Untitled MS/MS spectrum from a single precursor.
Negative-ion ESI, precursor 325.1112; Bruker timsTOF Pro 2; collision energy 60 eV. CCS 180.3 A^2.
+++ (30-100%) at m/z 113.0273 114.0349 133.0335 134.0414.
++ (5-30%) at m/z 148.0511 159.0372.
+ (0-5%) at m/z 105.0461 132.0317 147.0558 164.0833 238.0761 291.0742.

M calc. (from [M-H]-): 325.1112 + 1.0073 = 326.1185 Da
There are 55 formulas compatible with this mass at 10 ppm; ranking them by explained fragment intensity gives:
C10H15FN10S -0.3 ppm, 99%
C12H16ClFN8 +4.4 ppm, 99%
C17H15FN4O2 +1.8 ppm, 98%
NOTE: C17H15FN4O2 and C10H15FN10S tie on coverage -> reporting C17H15FN4O2 (+1.8 ppm, RDBE 12)
Assigned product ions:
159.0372 C9H4FN2-, loss of C8H10N2O2
148.0511 C7H6N3O-, loss of C10H8FNO
134.0414 C8H5FN-, loss of C9H9N3O2
133.0335 C8H4FN-, loss of C9H10N3O2
132.0317 C7H4N2O-, loss of C10H10FN2O
114.0349 C8H4N-, loss of C9H10FN3O2
Bond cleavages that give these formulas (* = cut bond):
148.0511 *N1CCc2c(ncn(*)c2=O)C1
134.0414 *c1cc2c(F)cccc2[nH]1
133.0335 *c1cc2c(F)cccc2[nH]1
114.0349 *c1cc2c(*)cccc2[nH]1
Note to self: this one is Cn1cnc2c(c1=O)CCN(C(=O)c1cc3c(F)cccc3[nH]1)C2, C17H15FN4O2.
